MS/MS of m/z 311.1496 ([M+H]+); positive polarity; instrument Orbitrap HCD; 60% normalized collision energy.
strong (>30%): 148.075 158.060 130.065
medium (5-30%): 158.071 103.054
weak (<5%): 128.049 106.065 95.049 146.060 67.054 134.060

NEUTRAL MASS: 310.1430
PRECURSOR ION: C17H19N4O2+
FRAGMENTS: 158.060 C10H8NO+; 146.060 C9H8NO+; 130.065 C9H8N+; 128.049 C9H6N+; 95.049 C6H7O+
FORMULA: C17H18N4O2
RDBE: 11
GROUPS: amide; benzene ring; indole; piperidine
SMILES: N1(C(=O)c2cccc3c2ccn3C)CCC(c2ncon2)CC1
